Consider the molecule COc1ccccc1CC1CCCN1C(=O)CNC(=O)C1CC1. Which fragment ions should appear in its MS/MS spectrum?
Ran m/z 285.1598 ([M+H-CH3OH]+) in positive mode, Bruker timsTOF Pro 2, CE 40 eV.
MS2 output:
strong (>30%): 129.0670 [C5H9N2O2+] 195.1147 [C10H15N2O2+] 240.1423 241.1427
CCS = 169.6
